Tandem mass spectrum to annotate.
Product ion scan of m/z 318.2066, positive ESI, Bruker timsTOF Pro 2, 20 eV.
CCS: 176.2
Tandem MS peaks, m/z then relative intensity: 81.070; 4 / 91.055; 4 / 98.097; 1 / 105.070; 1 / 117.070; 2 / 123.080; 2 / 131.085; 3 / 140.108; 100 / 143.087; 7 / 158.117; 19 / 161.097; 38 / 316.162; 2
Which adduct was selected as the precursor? [M+H]+. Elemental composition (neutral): C19H27NO3. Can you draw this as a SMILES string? O=C(CC1(O)CCCCC1)NC1(c2ccccc2)CCOCC1.
